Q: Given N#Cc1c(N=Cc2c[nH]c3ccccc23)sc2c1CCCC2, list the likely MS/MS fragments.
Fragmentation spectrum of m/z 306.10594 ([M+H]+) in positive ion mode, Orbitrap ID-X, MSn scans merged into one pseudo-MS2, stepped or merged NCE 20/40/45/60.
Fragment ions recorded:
65.03846, 147
91.05409, 468
118.06495, 718
134.00577, 70
161.01670, 111
189.04802, 654
278.07476, 88
306.10571, 1000
